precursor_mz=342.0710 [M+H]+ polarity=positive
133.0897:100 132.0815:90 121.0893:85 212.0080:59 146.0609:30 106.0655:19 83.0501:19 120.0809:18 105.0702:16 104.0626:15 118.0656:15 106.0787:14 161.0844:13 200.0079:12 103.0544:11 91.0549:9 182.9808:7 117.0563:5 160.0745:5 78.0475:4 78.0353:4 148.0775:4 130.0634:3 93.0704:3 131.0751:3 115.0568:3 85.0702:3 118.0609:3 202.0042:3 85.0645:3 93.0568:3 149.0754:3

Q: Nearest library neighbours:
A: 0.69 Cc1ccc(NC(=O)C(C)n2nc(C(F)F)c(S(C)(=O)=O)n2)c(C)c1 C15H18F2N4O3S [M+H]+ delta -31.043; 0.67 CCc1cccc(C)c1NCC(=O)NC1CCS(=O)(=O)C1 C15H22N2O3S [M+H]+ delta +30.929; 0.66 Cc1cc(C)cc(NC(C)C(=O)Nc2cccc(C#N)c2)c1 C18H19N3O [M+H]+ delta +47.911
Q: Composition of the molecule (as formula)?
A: C15H20BrNO3
Q: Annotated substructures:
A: amide, benzene ring, aryl bromide
Q: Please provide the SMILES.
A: Cc1cc(NC(=O)COCC2CCOC2)cc(C)c1Br
Q: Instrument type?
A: Bruker timsTOF Pro 2
Q: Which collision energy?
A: 60 eV
Q: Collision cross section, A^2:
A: 175.5
